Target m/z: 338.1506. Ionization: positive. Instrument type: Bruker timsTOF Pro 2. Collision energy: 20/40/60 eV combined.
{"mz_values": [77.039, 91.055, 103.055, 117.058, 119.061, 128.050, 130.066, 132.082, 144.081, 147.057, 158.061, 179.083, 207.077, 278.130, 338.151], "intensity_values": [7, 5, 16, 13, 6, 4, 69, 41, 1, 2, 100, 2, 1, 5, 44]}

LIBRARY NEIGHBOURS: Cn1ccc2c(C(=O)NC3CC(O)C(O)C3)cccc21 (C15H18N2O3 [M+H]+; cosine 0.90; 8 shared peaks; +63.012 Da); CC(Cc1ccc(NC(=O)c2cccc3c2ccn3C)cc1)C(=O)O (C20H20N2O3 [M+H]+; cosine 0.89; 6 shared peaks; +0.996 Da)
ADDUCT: [M+H]+
NEUTRAL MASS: 337.1426
FORMULA: C19H19N3O3
RDBE: 12
SMILES: COCC(=O)Nc1ccc(NC(=O)c2cccc3c2ccn3C)cc1
NAME: N-[4-(2-methoxyacetamido)phenyl]-1-methyl-1H-indole-4-carboxamide
